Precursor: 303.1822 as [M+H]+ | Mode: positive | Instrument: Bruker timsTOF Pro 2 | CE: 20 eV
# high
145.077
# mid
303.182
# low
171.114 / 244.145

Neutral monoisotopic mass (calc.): 302.1743. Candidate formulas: C9H22N10S (-0.1 ppm), C16H22N4O2 (+2.1 ppm), C15H26O6 (+6.6 ppm), C13H26N4O2S (-9.0 ppm), C11H20F2N8 (-9.8 ppm); 16 CHNOPSFCl formulas within 10 ppm. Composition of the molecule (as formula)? C16H22N4O2. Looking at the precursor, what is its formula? C16H23N4O2+. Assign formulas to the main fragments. 171.114 C8H15N2O2+; 145.077 C9H9N2+. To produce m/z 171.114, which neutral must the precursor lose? C8H8N2. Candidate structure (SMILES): Cc1ccc2ncc(CN3CCCC(O)(CC(N)=O)C3)n2c1.
